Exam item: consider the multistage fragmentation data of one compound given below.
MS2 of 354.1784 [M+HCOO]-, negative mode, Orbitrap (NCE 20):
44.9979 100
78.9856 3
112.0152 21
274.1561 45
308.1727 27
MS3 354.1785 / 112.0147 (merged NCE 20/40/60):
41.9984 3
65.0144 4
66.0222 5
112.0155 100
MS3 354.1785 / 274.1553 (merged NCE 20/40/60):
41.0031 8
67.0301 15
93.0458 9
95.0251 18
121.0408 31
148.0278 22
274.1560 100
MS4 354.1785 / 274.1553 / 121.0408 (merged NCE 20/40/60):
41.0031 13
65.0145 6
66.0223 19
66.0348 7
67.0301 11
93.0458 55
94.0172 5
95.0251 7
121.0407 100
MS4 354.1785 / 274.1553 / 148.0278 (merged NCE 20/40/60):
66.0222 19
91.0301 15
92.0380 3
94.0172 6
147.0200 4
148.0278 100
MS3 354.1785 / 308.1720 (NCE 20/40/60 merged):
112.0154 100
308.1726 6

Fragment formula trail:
C15H24N5O5-, minus C12H22N2O3 gives C3H2N3O2-
C15H24N5O5-, minus CH2O2 gives C14H22N5O3-
- Neutral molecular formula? C14H23N5O3
- SMILES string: CC(C)(CNC(=O)CCn1cc([N+](=O)[O-])cn1)N1CCCC1
